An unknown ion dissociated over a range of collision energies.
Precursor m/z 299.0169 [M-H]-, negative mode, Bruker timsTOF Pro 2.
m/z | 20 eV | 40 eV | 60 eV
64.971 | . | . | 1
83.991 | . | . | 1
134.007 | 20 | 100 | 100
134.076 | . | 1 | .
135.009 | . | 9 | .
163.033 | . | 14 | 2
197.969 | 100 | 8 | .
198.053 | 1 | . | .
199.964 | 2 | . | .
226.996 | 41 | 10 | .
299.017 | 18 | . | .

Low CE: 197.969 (C7H4NO2S2-) most intense. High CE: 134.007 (C7H4NS-) most intense.
1. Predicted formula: C11H12N2O4S2
2. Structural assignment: CC(C(=O)O)N(C)S(=O)(=O)c1cnc2ccsc2c1
